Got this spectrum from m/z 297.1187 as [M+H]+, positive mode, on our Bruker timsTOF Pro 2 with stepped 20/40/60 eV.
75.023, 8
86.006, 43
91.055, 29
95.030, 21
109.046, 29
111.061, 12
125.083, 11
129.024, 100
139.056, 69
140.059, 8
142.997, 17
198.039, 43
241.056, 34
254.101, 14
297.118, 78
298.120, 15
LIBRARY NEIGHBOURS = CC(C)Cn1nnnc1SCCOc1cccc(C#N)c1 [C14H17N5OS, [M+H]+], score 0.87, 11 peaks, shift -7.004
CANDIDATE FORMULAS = C13H17FN4OS (+2.4 ppm), C11H22FN2O2PS (-3.2 ppm), C17H19ClF2 (-9.8 ppm); 34 CHNOPSFCl formulas within 10 ppm
FORMULA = C13H17FN4OS
SMILES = CC(C)Cn1nnnc1SCCOc1ccccc1F
